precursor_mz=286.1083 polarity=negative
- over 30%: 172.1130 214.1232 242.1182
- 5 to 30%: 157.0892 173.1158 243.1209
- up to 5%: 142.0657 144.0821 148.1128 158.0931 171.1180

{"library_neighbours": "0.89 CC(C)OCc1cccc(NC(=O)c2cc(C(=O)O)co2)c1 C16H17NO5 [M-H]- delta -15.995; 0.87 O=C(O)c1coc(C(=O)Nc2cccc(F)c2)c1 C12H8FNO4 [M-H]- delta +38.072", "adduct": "[M-H]-", "formula": "C16H17NO4", "neutral_losses": "CO2 (carbon dioxide) to 242.1182", "smiles": "CCc1ccc(CC)c(NC(=O)c2cc(C(=O)O)co2)c1", "instrument": "Bruker timsTOF Pro 2", "collision_energy": "stepped 20/40/60 eV", "ccs": "192.8"}
